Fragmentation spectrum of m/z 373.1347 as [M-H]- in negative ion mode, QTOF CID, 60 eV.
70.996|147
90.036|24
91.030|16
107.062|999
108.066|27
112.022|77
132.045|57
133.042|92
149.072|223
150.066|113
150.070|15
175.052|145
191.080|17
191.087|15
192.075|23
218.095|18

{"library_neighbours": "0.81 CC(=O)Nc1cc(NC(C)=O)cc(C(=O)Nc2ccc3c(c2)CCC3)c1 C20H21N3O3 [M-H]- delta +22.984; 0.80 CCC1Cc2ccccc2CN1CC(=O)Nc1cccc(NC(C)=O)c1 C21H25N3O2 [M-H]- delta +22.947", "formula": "C18H22N4O3S", "precursor_ion": "C18H21N4O3S-", "fragments": "175.052 C9H7N2O2-; 149.072 C8H9N2O-; 112.022 C5H6NS-", "groups": "amide; benzene ring; thiazole", "smiles": "CC(=O)Nc1cc(NC(C)=O)cc(C(=O)NC(C)c2sc(C)nc2C)c1"}
